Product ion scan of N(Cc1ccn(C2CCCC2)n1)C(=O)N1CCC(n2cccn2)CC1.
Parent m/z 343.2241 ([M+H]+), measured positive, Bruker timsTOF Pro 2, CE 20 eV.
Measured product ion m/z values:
{343.225, 29} C18H27N6O+ | {300.219, 3} | {192.114, 67} C10H14N3O+ | {178.098, 5} C9H12N3O+ | {152.119, 100} C8H14N3+ | {149.108, 49} C9H13N2+ | {124.051, 8} C5H6N3O+ | {84.081, 6} C5H10N+ | {81.045, 2} C4H5N2+
CCS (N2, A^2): 184.5
